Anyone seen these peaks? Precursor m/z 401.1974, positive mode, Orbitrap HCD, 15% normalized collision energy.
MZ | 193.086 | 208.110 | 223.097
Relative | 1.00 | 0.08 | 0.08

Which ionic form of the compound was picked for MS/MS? [M+H-H2O]+
So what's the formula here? C23H30O7
For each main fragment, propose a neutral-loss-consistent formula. 223.097 C12H15O4+; 208.110 C12H16O3+; 193.086 C11H13O3+
Which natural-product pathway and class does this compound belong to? Shikimates and Phenylpropanoids; Lignans
Functional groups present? alcohol; methoxy; benzene ring
State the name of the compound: 2-(4-Allyl-2,6-dimethoxyphenoxy)-1-(3,4,5-trimethoxyphenyl)-1-propanol
Canonical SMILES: C=CCc1cc(OC)c(OC(C)C(O)c2cc(OC)c(OC)c(OC)c2)c(OC)c1
List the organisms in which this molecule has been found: Rhaphidophora decursiva
